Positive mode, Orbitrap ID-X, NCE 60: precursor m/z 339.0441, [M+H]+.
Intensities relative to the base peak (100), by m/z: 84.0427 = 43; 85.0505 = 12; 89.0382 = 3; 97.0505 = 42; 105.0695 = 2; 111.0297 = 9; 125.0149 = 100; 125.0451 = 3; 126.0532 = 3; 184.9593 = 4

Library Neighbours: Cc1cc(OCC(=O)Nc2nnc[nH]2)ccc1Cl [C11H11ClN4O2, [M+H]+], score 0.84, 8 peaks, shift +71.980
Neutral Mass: 338.0378
Formula: C13H15BrN4O2
Fragments: 184.9593 C7H6BrO+, 126.0532 C4H6N4O+, 111.0297 C3H3N4O+, 97.0505 C3H5N4+, 85.0505 C2H5N4+, 84.0427 C2H4N4+
